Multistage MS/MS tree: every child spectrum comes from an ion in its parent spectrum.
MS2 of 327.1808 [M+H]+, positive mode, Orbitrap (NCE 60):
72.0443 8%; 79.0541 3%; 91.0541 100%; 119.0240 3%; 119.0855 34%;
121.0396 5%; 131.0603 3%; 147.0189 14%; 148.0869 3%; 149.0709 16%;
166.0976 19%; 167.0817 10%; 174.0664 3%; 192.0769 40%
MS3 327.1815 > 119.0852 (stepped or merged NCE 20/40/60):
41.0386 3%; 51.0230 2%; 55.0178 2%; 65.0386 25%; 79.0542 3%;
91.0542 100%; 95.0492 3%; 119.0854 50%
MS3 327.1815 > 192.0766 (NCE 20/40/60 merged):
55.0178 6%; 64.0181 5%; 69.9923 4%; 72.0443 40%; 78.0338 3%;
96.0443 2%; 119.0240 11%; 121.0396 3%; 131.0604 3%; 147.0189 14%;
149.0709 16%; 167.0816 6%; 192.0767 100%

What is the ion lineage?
C18H23N4O2+ -(C9H12N4O2)-> C9H11+
C18H23N4O2+ -(C9H13N)-> C9H10N3O2+
{"formula": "C18H22N4O2", "smiles": "CN(C)C(=O)c1ccnc(NC(=O)NC(C)(C)c2ccccc2)c1"}
